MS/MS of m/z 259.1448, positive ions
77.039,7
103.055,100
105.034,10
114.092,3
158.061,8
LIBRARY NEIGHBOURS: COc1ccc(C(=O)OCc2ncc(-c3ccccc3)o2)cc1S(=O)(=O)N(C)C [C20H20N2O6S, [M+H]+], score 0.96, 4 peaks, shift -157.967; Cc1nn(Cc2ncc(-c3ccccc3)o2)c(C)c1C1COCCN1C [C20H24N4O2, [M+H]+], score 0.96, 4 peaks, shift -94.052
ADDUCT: [M+H]+
NEUTRAL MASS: 258.1368
FORMULA: C15H18N2O2
PRECURSOR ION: C15H19N2O2+
FRAGMENTS: 158.061 C10H8NO+; 77.039 C6H5+
DIAGNOSTIC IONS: 77.039 = phenyl
RDBE: 8
SMILES: OCCN(Cc1ncc(-c2ccccc2)o1)C1CC1
INSTRUMENT: Bruker timsTOF Pro 2
COLLISION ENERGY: 40 eV
CCS: 164.2
